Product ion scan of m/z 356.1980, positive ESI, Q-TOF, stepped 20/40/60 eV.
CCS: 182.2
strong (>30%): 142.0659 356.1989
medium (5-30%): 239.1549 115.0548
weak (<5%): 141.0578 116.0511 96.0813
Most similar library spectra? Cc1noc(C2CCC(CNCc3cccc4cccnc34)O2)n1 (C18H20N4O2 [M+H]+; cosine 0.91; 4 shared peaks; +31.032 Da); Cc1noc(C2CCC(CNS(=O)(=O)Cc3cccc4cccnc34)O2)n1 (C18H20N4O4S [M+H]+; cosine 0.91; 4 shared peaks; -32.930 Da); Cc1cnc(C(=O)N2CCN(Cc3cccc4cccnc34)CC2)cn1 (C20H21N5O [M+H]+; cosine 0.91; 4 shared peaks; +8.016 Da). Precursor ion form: [M+H]+. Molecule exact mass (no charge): 355.1896. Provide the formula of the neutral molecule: C20H25N3O3. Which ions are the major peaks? 239.1549 C16H19N2+, 142.0659 C10H8N+, 141.0578 C10H7N+. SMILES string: CC(=O)N(CC(=O)O)C1CCCN(Cc2cccc3cccnc23)CC1. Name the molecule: 2-(N-{1-[(quinolin-8-yl)methyl]azepan-4-yl}acetamido)acetic acid.
